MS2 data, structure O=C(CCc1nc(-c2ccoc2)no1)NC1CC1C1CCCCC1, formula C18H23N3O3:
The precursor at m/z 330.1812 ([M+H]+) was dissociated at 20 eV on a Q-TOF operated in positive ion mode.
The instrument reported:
Mz 81.070 Int 18 "C6H9+"
Mz 100.040 Int 15
Mz 120.045 Int 7
Mz 123.118 Int 25 "C9H15+"
Mz 135.056 Int 12 "C7H7N2O+"
Mz 140.071 Int 4
Mz 140.144 Int 20 "C9H18N+"
Mz 163.051 Int 74 "C8H7N2O2+"
Mz 191.046 Int 100 "C9H7N2O3+"
Mz 208.072 Int 7 "C9H10N3O3+"
Mz 222.150 Int 32
Mz 330.181 Int 15 "C18H24N3O3+"
CCS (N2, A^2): 186.5
